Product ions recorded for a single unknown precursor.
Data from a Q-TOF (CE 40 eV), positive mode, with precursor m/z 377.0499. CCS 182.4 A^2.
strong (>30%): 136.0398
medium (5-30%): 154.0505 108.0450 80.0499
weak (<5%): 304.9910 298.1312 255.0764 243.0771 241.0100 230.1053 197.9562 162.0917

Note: [M+H]+ assumed; M = 377.0499 - 1.0073 = 376.0426 Da.
Allowing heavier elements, C17H17BrN2O3 fits at +1.0 ppm (RDBE 10).
Explained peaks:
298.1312 C17H18N2O3+, loss of a bromine radical (Br)
136.0398 C7H6NO2+, loss of C10H12BrNO
108.0450 C6H6NO+, loss of C11H12BrNO2
80.0499 C5H6N+, loss of C12H12BrNO3
These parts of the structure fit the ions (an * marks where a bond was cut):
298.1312 *c1ccc2c(c1)OC(C)(C)CN2C(=O)c1coc(C2CC2)n1
136.0398 *C(=O)c1coc(C2CC2)n1
108.0450 *c1coc(C2CC2)n1
Note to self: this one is CC1(C)CN(C(=O)c2coc(C3CC3)n2)c2ccc(Br)cc2O1, C17H17BrN2O3.
